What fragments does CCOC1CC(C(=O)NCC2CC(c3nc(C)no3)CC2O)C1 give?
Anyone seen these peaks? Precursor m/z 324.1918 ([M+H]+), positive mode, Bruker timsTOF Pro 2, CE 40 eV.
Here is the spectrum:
Moderate (5–30 %):
77.039; 81.034; 98.060; 180.114
Intense (> 30 %):
79.055; 99.045; 107.050; 163.087
